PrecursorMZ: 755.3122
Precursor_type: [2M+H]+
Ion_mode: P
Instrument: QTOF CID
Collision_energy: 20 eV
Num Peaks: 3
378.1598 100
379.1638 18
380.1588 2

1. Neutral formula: C17H23N5O3S
